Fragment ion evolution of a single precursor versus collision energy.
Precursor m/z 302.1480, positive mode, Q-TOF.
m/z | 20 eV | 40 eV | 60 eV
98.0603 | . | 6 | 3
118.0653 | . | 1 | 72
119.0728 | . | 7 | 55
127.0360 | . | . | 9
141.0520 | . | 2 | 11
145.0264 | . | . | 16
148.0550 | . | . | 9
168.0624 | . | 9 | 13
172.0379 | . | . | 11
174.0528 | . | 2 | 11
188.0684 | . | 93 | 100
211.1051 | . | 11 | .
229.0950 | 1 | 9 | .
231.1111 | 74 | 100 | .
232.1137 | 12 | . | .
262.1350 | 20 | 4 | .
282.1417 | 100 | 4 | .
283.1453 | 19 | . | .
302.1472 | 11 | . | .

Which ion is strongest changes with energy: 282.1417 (C14H18F2N3O+) at the low end, 188.0684 (C9H9F3N+) at the high end.
Q: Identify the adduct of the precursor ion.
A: [M+H]+
Q: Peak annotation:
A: 282.1417 C14H18F2N3O+; 262.1350 C14H17FN3O+; 231.1111 C11H14F3N2+; 188.0684 C9H9F3N+; 174.0528 C8H7F3N+; 172.0379 C8H5F3N+; 168.0624 C9H8F2N+; 145.0264 C7H4F3+
Q: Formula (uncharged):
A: C14H18F3N3O
Q: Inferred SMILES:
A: CC(N)C(=O)N1CCN(c2ccc(C(F)(F)F)cc2)CC1
Q: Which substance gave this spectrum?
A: 2-amino-1-{4-[4-(trifluoromethyl)phenyl]piperazin-1-yl}propan-1-one
